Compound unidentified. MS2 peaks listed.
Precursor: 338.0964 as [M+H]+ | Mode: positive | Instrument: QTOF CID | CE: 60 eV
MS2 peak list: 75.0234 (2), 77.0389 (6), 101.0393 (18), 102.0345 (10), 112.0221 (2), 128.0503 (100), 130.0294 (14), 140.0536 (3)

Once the [M+H]+ adduct is accounted for, M = 338.0964 - 1.0073 = 337.0891 Da.
Mass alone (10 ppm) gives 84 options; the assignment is C18H15N3O2S, error +1.9 ppm, RDBE 13.
The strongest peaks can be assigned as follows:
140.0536 C7H10NS+, loss of C11H6N2O2
128.0503 C9H6N+, loss of C9H10N2O2S
102.0345 C7H4N+, loss of C11H12N2O2S
77.0389 C6H5+, loss of C12H11N3O2S; phenyl
Q: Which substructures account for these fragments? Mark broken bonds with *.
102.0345 *c1ccc(C#N)cc1
77.0389 *c1ccc(*)cc1
Answer: C18H15N3O2S, N#Cc1ccc(-c2cnc(Cn3c4c(sc3=O)CCCC4)o2)cc1
